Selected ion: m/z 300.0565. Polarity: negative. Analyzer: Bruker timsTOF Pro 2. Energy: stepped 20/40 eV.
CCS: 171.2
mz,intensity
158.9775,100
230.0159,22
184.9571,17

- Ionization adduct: [M-H]-
- So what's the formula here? C14H17Cl2NO2
- What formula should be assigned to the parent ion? C14H16Cl2NO2-
- Proposed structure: c1cc(CC(=O)N(C)CC(O)C2CC2)cc(Cl)c1Cl
- Give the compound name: N-(2-cyclopropyl-2-hydroxyethyl)-2-(3,4-dichlorophenyl)-N-methylacetamide
